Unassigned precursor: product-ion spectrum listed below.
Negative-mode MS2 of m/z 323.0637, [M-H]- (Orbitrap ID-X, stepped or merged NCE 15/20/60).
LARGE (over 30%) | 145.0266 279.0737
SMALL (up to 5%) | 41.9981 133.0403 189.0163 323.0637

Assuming [M-H]-, what neutral mass results? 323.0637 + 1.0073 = 324.0710 Da.
Considering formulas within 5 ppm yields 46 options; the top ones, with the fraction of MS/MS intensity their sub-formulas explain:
C9H12F3N6O2P -0.5 ppm, 100%
C13H8N8O3 -3.0 ppm, 100%
C15H11F3N2O3 -3.7 ppm, 100%
Coverage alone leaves C15H11F3N2O3 and C13H8N8O3 tied. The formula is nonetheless C15H11F3N2O3 (-3.7 ppm, RDBE 10).
So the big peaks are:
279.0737 C14H10F3N2O-, loss of carbon dioxide (CO2)
145.0266 C7H4F3-, loss of C8H6N2O3
41.9981 CNO-, loss of C14H10F3NO2; cyanate
Candidate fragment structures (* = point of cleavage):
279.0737 *c1cc(C(F)(F)F)ccc1C(=O)Nc1cccc(C)n1
145.0266 *c1ccc(C(F)(F)F)cc1*
Spectrum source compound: Cc1cccc(NC(=O)c2ccc(C(F)(F)F)cc2C(=O)O)n1, C15H11F3N2O3.
Based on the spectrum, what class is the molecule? Benzenoids > Benzene and substituted derivatives > Trifluoromethylbenzenes
